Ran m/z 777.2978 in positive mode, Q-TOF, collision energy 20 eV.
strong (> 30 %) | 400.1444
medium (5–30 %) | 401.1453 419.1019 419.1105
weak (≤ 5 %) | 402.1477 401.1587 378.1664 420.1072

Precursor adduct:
[2M+Na]+
What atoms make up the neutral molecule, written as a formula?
C22H20FN3O2
Rings/DBs:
14
